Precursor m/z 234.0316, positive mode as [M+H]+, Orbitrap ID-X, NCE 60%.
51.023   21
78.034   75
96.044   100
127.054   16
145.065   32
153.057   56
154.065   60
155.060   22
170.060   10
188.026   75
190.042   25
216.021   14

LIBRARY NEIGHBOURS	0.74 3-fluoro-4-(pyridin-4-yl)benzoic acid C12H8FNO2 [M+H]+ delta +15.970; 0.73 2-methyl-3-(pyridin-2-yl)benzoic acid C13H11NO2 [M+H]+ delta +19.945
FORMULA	C12H8ClNO2
FRAGMENTS	216.021 C12H7ClNO+; 190.042 C11H9ClN+; 188.026 C11H7ClN+; 170.060 C11H8NO+; 154.065 C11H8N+; 153.057 C11H7N+; 78.034 C5H4N+
NEUTRAL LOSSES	H2O (water) to 216.021, CO2 (carbon dioxide) to 190.042, CH2O2 (formic acid (or H2O + CO)) to 188.026
SMILES	O=C(O)c1cc(-c2ccccn2)ccc1Cl
NAME	2-chloro-5-(pyridin-2-yl)benzoic acid
